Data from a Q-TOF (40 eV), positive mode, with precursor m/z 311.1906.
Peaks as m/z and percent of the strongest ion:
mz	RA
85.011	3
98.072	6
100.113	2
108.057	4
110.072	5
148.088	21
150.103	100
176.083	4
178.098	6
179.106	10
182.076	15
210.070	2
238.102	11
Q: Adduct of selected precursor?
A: [M+H]+
Q: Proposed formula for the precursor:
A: C15H27N4OS+
Q: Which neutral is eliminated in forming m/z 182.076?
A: C7H15NO
Q: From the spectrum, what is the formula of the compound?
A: C15H26N4OS
Q: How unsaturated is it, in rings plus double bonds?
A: 5
Q: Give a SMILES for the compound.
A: CCN(CC)CCSC1CCCN(c2cnn(C)c2)C1=O
Q: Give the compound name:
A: 3-{[2-(diethylamino)ethyl]sulfanyl}-1-(1-methyl-1H-pyrazol-4-yl)piperidin-2-one
